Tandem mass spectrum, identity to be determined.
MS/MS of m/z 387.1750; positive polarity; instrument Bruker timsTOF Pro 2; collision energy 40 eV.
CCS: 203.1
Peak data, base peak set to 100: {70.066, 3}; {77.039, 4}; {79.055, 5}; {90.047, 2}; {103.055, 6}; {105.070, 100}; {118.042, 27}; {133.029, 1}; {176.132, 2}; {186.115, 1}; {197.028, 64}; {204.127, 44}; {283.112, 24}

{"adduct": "[M+H]+", "formula": "C21H26N2O3S", "groups": "amide, tertiary amine, benzene ring, pyrrolidine", "smiles": "N(C(=O)c1ccc(CS(C)(=O)=O)cc1)C1CCN(C(C)c2ccccc2)C1", "name": "4-(methanesulfonylmethyl)-N-[1-(1-phenylethyl)pyrrolidin-3-yl]benzamide"}
